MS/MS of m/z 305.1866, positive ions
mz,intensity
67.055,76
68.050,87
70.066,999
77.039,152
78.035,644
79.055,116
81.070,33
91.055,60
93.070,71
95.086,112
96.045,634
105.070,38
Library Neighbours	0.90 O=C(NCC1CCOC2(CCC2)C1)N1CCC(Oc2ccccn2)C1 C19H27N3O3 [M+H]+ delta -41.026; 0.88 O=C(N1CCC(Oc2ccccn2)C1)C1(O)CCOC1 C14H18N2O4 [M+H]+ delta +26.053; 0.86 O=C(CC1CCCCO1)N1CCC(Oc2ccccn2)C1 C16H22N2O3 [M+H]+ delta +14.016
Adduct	[M+H]+
Candidate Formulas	C10H24N8OS (-0.2 ppm), C14H25FN2O4 (-1.7 ppm), C17H24N2O3 (+2.1 ppm); 15 CHNOPSFCl formulas within 10 ppm
Formula	C17H24N2O3
Precursor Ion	C17H25N2O3+
Fragments	96.045 C5H6NO+, 95.086 C7H11+, 79.055 C6H7+, 78.035 C5H4N+, 77.039 C6H5+, 70.066 C4H8N+, 68.050 C4H6N+, 67.055 C5H7+
Groups	amide, pyridine, pyrrolidine
Name	3-(oxan-4-yl)-1-[3-(pyridin-2-yloxy)pyrrolidin-1-yl]propan-1-one
Smiles	O=C(CCC1CCOCC1)N1CCC(Oc2ccccn2)C1
Instrument	Bruker timsTOF Pro 2
Collision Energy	60 eV
Ccs	167.6
